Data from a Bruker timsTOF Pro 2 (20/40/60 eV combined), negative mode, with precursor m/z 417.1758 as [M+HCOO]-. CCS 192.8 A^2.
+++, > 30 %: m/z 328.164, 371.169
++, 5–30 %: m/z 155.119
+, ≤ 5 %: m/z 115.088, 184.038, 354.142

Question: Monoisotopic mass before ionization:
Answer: 372.1773
Question: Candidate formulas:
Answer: C17H23F3N4O2 (+0.8 ppm), C14H25ClN8O2 (-3.5 ppm), C16H28ClF3N2O2 (-4.1 ppm), C16H25FN4O5 (-8.9 ppm); 70 CHNOPSFCl formulas within 10 ppm
Question: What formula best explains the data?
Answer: C17H23F3N4O2
Question: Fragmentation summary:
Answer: 371.169 C17H22F3N4O2-; 328.164 C16H21F3N3O-; 155.119 C8H15N2O-
Question: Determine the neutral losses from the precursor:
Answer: CH2O2 (formic acid from the adduct) to 371.169
Question: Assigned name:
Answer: (2R)-2-(carbamoylamino)-N-{1-[2-(trifluoromethyl)phenyl]pyrrolidin-3-yl}pentanamide
Question: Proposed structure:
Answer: CCCC(NC(N)=O)C(=O)NC1CCN(c2ccccc2C(F)(F)F)C1
